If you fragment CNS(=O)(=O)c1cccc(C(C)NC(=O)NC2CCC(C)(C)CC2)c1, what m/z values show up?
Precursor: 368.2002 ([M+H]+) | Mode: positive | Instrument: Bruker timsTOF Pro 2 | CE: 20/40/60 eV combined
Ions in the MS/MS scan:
+++, above 30% of base peak: 368.201 [C18H30N3O3S+]	258.091	241.065	198.059 [C9H12NO2S+]	128.144 [C8H18N+]	105.070 [C8H9+]	103.055 [C8H7+]. ++, 5-30%: 171.150 [C9H19N2O+]	169.032 [C8H9O2S+]	111.117 [C8H15+]	79.054 [C6H7+]	77.039 [C6H5+].
